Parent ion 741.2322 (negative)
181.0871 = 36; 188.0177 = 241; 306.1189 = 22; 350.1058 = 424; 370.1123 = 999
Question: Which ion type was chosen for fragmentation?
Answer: [2M-H]-
Question: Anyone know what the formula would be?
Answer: C17H22FNO5S
Question: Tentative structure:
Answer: CS(=O)(=O)c1ccc(F)c(NC(=O)CC2(CC(=O)O)CCCCC2)c1
Question: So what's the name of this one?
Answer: 2-(1-{[(2-fluoro-5-methanesulfonylphenyl)carbamoyl]methyl}cyclohexyl)acetic acid
Question: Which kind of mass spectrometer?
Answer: Bruker timsTOF Pro 2
Question: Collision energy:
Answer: stepped 20/40/60 eV
Question: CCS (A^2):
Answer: 267.9
